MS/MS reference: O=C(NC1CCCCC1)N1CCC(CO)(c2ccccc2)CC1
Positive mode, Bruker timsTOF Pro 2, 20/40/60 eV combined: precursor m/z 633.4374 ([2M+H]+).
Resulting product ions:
peaks = [(132.0814,26),(174.1284,193),(192.1388,473),(317.2230,1000)]
